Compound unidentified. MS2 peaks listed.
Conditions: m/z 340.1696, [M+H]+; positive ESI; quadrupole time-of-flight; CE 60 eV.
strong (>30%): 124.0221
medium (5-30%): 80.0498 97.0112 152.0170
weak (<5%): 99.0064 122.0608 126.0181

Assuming [M+H]+, subtracting the adduct gives 340.1696 - 1.0073 = 339.1623 Da for the neutral.
42 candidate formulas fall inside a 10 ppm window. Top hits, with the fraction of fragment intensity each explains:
C16H25N3O3S +1.9 ppm, 100%
C11H20F3N7O2 -2.2 ppm, 100%
C18H23F2NO3 -6.7 ppm, 100%
Fragments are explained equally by C16H25N3O3S and C11H20F3N7O2; identified formula C16H25N3O3S (+1.9 ppm, RDBE 6).
The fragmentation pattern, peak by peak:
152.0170 C7H6NOS+, loss of C9H20N2O2
124.0221 C6H6NS+, loss of C10H20N2O3
80.0498 C5H6N+, loss of C11H20N2O3S
These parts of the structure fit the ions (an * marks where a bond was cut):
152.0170 *C(=O)c1cnc(C2CC2)s1
124.0221 *c1cnc(C2CC2)s1
Formula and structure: C16H25N3O3S; CCOCC(O)CN1CCN(C(=O)c2cnc(C3CC3)s2)CC1
